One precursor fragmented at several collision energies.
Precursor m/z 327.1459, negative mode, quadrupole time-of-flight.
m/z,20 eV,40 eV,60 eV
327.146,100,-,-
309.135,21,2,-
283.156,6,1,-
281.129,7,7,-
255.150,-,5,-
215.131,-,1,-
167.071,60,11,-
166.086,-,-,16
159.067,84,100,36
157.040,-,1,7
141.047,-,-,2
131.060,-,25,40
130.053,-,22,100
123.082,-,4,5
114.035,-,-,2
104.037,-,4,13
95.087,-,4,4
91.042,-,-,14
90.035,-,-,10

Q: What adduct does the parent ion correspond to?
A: [M-H]-
Q: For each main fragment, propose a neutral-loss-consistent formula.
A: 309.135 C17H17N4O2-, 167.071 C9H11O3-, 166.086 C9H12NO2-, 159.067 C8H7N4-, 90.035 C6H4N-
Q: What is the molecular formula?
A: C17H20N4O3
Q: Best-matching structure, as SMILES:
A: O=C(O)C1(CC(=O)Nc2cccc(-n3ccnn3)c2)CCCCC1
